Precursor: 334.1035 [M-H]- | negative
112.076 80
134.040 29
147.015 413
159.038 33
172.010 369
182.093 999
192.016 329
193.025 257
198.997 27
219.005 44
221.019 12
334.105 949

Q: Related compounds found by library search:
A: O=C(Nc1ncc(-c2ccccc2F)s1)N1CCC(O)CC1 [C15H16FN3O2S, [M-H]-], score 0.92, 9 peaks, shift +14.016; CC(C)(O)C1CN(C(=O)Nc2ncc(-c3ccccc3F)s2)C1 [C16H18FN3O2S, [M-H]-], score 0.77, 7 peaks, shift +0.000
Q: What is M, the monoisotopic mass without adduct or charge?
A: 335.1104
Q: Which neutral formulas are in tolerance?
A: C16H18FN3O2S (+1.2 ppm), C9H23Cl2N5O4 (-5.8 ppm), C10H23ClFN3O4S (+7.7 ppm); 68 CHNOPSFCl formulas within 10 ppm
Q: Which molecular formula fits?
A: C16H18FN3O2S
Q: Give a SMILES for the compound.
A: N(C(=O)N1CCC(CO)CC1)c1ncc(-c2ccccc2F)s1
Q: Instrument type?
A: Bruker timsTOF Pro 2
Q: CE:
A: 40 eV
Q: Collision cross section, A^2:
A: 184.7
